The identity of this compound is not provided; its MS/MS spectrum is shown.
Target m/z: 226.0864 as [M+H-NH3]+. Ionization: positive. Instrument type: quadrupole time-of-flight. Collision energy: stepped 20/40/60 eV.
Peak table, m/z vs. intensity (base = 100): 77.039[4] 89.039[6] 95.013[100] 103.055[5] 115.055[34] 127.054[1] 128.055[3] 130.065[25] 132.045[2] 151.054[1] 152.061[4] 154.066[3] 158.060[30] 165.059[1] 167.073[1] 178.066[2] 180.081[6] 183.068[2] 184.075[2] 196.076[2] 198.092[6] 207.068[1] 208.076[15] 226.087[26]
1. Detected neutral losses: H2O (water) to 208.076
2. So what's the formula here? C14H14N2O2
3. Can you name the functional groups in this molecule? amide, primary amine, benzene ring, furan
4. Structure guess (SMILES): NC1CCN(C(=O)c2ccco2)c2ccccc21
